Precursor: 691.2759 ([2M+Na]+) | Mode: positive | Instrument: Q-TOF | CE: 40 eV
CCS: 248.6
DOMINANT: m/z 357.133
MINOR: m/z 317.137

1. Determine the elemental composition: C19H18N4O2
2. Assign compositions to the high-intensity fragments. 357.133 C19H18N4NaO2+
3. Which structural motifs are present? lactam; aniline nitrogen; benzene ring; pyrimidine
4. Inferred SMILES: CC1CC(=O)Nc2ccccc2N1Cc1nc2ccccc2c(=O)[nH]1
